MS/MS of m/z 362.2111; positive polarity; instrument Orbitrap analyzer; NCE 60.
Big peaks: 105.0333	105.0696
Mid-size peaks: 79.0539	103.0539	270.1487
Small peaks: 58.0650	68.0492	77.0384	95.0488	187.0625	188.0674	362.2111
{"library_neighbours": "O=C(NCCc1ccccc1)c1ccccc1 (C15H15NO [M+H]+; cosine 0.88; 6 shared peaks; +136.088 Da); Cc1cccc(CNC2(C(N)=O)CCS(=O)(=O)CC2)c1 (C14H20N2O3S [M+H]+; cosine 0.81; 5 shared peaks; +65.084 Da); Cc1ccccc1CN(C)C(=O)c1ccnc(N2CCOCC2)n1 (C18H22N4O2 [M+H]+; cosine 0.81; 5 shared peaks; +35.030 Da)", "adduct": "[M+H]+", "neutral_mass": "361.2042", "formula": "C24H27NO2", "precursor_ion": "C24H28NO2+", "neutral_losses": "C7H8 (toluene) to 270.1487", "smiles": "O=C(OC1C2CCC1C1CN(CCc3ccccc3)CC12)c1ccccc1"}
